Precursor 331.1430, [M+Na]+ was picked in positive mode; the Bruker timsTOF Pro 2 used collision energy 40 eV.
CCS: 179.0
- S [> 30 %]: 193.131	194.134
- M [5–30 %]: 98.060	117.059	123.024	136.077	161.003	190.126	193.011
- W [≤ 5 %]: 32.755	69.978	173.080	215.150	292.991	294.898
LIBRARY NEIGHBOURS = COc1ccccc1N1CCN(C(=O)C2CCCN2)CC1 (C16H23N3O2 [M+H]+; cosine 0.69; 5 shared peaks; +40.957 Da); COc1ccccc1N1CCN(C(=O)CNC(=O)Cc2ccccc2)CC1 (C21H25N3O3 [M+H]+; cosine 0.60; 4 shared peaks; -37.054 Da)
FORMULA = C16H21FN2O3
FRAGMENTS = 193.131 C9H18N2NaO+, 161.003 C9H2FO2+, 123.024 C7H4FO+, 98.060 C5H8NO+
SMILES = CC(C)C(=O)NC1CCCN(C(=O)c2c(O)cccc2F)C1
